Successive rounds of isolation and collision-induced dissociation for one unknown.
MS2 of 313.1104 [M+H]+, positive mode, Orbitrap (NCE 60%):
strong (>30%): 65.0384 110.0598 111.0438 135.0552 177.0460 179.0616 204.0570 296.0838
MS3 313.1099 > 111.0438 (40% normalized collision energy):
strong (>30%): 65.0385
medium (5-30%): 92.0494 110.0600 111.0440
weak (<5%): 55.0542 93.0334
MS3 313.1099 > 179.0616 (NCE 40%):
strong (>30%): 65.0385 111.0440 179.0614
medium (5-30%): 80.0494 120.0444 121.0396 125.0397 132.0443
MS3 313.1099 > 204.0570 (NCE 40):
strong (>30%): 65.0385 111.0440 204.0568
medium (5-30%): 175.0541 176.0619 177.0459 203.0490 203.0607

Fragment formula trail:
C16H14FN4O2+ -(C6H7NO)-> C10H7FN3O+
{"formula": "C16H13FN4O2", "smiles": "Oc1cccc(Nc2ncc(F)c(Nc3cccc(O)c3)n2)c1"}
